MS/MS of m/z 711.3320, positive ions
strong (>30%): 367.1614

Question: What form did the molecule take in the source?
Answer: [2M+Na]+
Question: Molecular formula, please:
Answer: C17H23F3N2O2
Question: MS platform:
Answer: Bruker timsTOF Pro 2
Question: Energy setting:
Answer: 40 eV
Question: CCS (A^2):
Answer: 249.7
